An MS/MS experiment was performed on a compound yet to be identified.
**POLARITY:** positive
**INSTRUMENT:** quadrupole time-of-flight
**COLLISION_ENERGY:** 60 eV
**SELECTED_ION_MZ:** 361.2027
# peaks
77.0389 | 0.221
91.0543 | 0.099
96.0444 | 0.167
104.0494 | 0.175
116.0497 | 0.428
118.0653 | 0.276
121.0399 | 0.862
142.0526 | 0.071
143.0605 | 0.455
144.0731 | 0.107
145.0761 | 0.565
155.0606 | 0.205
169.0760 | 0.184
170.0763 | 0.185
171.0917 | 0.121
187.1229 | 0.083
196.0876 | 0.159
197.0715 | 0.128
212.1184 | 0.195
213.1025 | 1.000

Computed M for [M+H]+: 361.2027 - 1.0073 = 360.1954
Only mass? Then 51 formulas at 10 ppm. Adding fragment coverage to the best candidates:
C22H24N4O +1.1 ppm, 95%
C19H25FN4O2 -2.0 ppm, 95%
C20H29N2O2P -3.4 ppm, 91%
Tie-break: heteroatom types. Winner C22H24N4O (+1.1 ppm, RDBE 13); runner-up C19H25FN4O2 needs more element kinds.
Main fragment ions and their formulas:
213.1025 C13H13N2O+, loss of C9H12N2
145.0761 C9H9N2+, loss of C13H16N2O
143.0605 C9H7N2+, loss of C13H18N2O
121.0399 C6H5N2O+, loss of C16H20N2
118.0653 C8H8N+, loss of C14H17N3O
116.0497 C8H6N+, loss of C14H19N3O
77.0389 C6H5+, loss of C16H20N4O; phenyl
Fragmentation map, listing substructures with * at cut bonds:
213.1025 *C(=O)c1cc(C(C)C)n(-c2ccccc2)n1
145.0761 *N(CC1CC1)c1cccnc1
143.0605 *c1cc(*)n(-c2ccccc2)n1
121.0399 *C(=O)N(*)c1cccnc1
Match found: C22H24N4O / CC(C)c1cc(C(=O)N(CC2CC2)c2cccnc2)nn1-c1ccccc1
